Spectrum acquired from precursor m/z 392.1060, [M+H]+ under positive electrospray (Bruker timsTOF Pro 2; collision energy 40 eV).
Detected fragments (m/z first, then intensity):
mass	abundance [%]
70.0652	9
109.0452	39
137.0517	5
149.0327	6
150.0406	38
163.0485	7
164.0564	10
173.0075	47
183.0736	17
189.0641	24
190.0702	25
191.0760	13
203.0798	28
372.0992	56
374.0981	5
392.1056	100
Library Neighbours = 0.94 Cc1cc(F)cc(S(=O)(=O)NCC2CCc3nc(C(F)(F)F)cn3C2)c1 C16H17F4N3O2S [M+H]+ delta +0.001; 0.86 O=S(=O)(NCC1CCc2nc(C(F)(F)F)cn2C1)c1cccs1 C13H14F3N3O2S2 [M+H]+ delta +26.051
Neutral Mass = 391.0978
Candidate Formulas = C16H17F4N3O2S (+2.5 ppm), C17H23Cl2NO5 (+8.7 ppm), C21H17ClF3NO (+9.3 ppm); 156 CHNOPSFCl formulas within 10 ppm
Formula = C16H17F4N3O2S
Fragments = 374.0981 C16H16F4N3OS+, 372.0992 C16H17F3N3O2S+, 191.0760 C11H13NS+, 173.0075 C7H6FO2S+, 149.0327 C5H4F3N2+, 109.0452 C7H6F+, 70.0652 C4H8N+
Groups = sulfonamide, benzene ring, imidazole, trifluoromethyl, aryl fluoride
Smiles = FC(F)(F)c1cn2c(n1)CCC(CNS(=O)(=O)c1ccc(C)c(F)c1)C2
Name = 3-fluoro-4-methyl-N-{[2-(trifluoromethyl)-5H,6H,7H,8H-imidazo[1,2-a]pyridin-6-yl]methyl}benzene-1-sulfonamide
